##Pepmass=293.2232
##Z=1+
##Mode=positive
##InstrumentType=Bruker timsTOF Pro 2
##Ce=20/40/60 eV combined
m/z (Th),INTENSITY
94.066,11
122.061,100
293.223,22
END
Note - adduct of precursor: [M+H]+
Give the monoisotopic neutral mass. 292.2151
Best-fit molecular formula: C17H28N2O2
What's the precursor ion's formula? C17H29N2O2+
Interpreted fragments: 122.061 C7H8NO+, 94.066 C6H8N+
Functional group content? methoxy; secondary amine; pyridine
What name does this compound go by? {[1-(2-methoxyethyl)cyclohexyl]methyl}[(6-methoxypyridin-3-yl)methyl]amine
Enter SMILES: COCCC1(CNCc2ccc(OC)nc2)CCCCC1
